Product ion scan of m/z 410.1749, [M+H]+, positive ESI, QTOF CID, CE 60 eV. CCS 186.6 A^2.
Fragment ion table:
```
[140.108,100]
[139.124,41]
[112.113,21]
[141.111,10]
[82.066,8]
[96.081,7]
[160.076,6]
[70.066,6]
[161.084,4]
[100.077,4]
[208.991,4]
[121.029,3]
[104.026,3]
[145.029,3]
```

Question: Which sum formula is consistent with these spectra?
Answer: C19H27N3O5S
Question: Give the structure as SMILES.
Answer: CC(CNC(=O)c1ccc(S(=O)(=O)CC(=O)N(C)C)cc1)N1CCCCC1=O
Question: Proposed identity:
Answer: 4-[(dimethylcarbamoyl)methanesulfonyl]-N-[2-(2-oxopiperidin-1-yl)propyl]benzamide
